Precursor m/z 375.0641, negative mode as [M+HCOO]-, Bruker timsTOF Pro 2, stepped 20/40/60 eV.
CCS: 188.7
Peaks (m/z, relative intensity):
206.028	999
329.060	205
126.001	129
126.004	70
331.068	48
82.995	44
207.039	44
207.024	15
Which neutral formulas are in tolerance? C9H17ClFN4O4P (-0.3 ppm), C13H15ClF4O3 (+4.0 ppm), C16H14N2O4S (-4.6 ppm), C18H16Cl2N2 (-9.6 ppm), C13H12F6O3 (-9.6 ppm); 98 CHNOPSFCl formulas within 10 ppm
Q: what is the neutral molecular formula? C16H14N2O4S
Peak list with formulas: 329.060 C16H13N2O4S-, 206.028 C10H8NO2S-, 126.001 C5H4NOS-, 82.995 C4H3S-
Enter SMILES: O=C(NCc1ccco1)c1ccc(C(=O)NCc2ccco2)s1
What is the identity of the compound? N2,N5-bis[(furan-2-yl)methyl]thiophene-2,5-dicarboxamide
